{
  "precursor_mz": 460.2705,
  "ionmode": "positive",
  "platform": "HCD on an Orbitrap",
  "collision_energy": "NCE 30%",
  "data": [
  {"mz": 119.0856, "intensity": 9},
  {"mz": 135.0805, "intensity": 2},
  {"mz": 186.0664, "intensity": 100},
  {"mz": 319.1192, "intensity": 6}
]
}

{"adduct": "[M+H]+", "formula": "C27H33N5O2", "fragments": "319.1192 C18H15N4O2+, 186.0664 C10H8N3O+", "class": "Azoles / Pyrazoles", "smiles": "Nc1c(C(=O)NCc2ccc(C(=O)NCCCC3CCCCC3)cc2)cnn1-c1ccccc1"}
